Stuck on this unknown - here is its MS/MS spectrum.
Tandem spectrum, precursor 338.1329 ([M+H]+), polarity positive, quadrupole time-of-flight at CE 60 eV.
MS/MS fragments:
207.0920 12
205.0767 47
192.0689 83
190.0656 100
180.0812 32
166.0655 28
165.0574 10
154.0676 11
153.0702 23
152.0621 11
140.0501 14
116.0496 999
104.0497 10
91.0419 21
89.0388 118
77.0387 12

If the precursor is [M+H]+, then M = 338.1329 - 1.0073 = 337.1256 Da.
58 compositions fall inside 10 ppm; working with C19H19N3OS (+2.2 ppm; RDBE 12).
Consistent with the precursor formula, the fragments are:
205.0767 C14H9N2+, loss of C5H11NOS
192.0689 C13H8N2+, loss of C6H12NOS
190.0656 C14H8N+, loss of C5H12N2OS
180.0812 C13H10N+, loss of C6H10N2OS
116.0496 C8H6N+, loss of C11H14N2OS
89.0388 C7H5+, loss of C12H15N3OS
Substructure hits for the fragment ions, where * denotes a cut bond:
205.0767 *c1cccc(NCc2ccc(C#N)cc2)c1
180.0812 *c1ccc(CNc2cccc(*)c2)cc1
116.0496 *Cc1ccc(C#N)cc1
89.0388 *Cc1ccc(*)cc1
Correct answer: N#Cc1ccc(CNc2cccc(C(=O)N3CCSCC3)c2)cc1 with formula C19H19N3OS
